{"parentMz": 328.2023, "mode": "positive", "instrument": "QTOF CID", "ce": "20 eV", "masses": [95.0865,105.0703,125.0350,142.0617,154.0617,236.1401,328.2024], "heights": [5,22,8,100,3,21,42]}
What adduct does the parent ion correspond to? [M+H]+. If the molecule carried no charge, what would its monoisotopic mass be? 327.1947. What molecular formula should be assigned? C19H25N3O2. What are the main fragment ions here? 236.1401 C12H18N3O2+; 142.0617 C5H8N3O2+; 125.0350 C5H5N2O2+; 105.0703 C8H9+; 95.0865 C7H11+. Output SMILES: Cc1nnc(CC(=O)NCC2(c3ccccc3C)CCCCC2)o1.
